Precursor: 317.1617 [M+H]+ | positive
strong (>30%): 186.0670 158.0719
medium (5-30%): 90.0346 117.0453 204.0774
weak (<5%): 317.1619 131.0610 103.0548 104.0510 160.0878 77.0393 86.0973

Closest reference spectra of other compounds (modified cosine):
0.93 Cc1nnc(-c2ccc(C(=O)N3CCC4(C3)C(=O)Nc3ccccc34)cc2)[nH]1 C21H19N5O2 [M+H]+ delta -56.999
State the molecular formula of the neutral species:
C16H20N4O3
Elucidated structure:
Cc1nc(-c2cccc(C(=O)OC(C)C(=O)NC(C)C)c2)n[nH]1
Instrument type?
Bruker timsTOF Pro 2
Collision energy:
20/40/60 eV combined
CCS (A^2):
179.5
